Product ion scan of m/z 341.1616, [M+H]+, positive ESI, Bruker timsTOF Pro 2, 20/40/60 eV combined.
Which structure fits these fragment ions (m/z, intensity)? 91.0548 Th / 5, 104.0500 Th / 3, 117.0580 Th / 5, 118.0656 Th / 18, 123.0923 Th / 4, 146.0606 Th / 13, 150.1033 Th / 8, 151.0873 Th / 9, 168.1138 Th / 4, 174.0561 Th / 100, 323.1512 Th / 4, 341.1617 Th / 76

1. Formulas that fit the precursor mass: C15H21FN4O4 (-1.1 ppm), C18H20N4O3 (+2.3 ppm), C14H24F3N2O2P (+4.6 ppm), C12H21N8O2P (+5.3 ppm), C11H17FN10O2 (+6.8 ppm); 48 CHNOPSFCl formulas within 10 ppm
2. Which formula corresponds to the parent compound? C18H20N4O3
3. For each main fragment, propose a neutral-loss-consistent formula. 174.0561 C10H8NO2+; 146.0606 C9H8NO+; 118.0656 C8H8N+
4. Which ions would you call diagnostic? 91.0548 = benzyl/tropylium
5. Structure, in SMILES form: Cn1ccnc1C1OCCC1NC(=O)c1ccc2c(c1)CCC(=O)N2
